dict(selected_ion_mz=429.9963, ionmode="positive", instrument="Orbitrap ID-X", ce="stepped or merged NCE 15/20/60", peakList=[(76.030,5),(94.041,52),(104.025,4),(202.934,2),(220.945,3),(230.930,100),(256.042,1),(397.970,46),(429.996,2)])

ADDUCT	[M+H]+
PRECURSOR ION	C16H17INO3S+
NEUTRAL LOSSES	CH4O (methanol) to 397.970
FORMULA	C16H16INO3S
SMILES	COC(=O)c1cc(C(C)C)sc1NC(=O)c1ccccc1I
